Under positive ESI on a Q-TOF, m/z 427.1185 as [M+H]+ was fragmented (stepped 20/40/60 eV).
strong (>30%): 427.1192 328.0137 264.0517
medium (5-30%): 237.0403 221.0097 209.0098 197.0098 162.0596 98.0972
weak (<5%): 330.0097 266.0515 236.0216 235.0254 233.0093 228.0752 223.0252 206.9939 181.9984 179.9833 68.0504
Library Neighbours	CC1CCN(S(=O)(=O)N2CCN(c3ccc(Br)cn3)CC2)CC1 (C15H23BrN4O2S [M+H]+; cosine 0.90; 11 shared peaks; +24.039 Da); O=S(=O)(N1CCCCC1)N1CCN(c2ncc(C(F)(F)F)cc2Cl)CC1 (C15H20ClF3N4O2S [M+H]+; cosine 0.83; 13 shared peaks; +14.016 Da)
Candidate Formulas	C15H20F6O7 (-0.2 ppm), C14H21F2N4O7P (-0.9 ppm), C12H28Cl2N4O6S (+1.3 ppm), C16H22ClF3N4O2S (+1.9 ppm), C16H19ClF4N4O3 (+7.1 ppm); 268 CHNOPSFCl formulas within 10 ppm
Formula	C16H22ClF3N4O2S
Name	1-({4-[3-chloro-5-(trifluoromethyl)pyridin-2-yl]piperazin-1-yl}sulfonyl)azepane
Smiles	O=S(=O)(N1CCCCCC1)N1CCN(c2ncc(C(F)(F)F)cc2Cl)CC1
